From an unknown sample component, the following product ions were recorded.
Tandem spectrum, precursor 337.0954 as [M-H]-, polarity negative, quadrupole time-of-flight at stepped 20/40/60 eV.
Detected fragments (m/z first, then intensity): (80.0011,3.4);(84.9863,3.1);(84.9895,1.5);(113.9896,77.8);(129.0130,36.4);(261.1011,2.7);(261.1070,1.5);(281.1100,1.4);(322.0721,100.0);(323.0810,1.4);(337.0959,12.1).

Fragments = 322.0721 C11H13F3N4O2S-; 129.0130 C4H5N2OS-; 113.9896 C3H2N2OS-; 84.9863 C2HN2S-
Formula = C12H17F3N4O2S
Rdbe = 5
Name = 3-(5-methoxy-1,3-thiazol-2-yl)-1-{[1-(2,2,2-trifluoroethyl)pyrrolidin-3-yl]methyl}urea
Smiles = COc1cnc(NC(=O)NCC2CCN(CC(F)(F)F)C2)s1
